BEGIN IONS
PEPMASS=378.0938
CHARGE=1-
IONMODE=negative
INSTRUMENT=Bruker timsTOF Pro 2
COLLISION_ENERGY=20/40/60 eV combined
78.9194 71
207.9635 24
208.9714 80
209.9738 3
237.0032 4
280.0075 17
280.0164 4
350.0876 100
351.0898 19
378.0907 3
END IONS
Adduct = [M-H]-
Formula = C16H22BrN5O
Precursor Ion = C16H21BrN5O-
Fragments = 78.9194 Br-
Smiles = CCC(C)(C)NC(=O)C(C)n1cc(-c2cncc(Br)c2C)nn1
